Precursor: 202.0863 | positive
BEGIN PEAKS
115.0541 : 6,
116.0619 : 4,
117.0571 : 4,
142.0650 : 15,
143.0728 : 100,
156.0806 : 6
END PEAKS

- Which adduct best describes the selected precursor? [M+H]+
- Candidate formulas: C12H11NO2 (+0.2 ppm), C4H13ClFN5O (-1.2 ppm), C5H11N7S (-3.2 ppm); 5 CHNOPSFCl formulas within 5 ppm
- Determine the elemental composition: C12H11NO2
- Identify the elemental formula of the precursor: C12H12NO2+
- Annotate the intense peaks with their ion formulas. 156.0806 C11H10N+, 143.0728 C10H9N+, 142.0650 C10H8N+
- NEUTRAL_LOSSES: CH2O2 (formic acid (or H2O + CO)) to 156.0806, C2H4O2 (acetic acid) to 142.0650
- Annotation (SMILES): O=C(O)CCc1cnc2ccccc2c1
- Proposed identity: 3-(QUINOLIN-3-YL)PROPANOIC ACID
- MS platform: Orbitrap ID-X
- Collision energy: NCE 60%
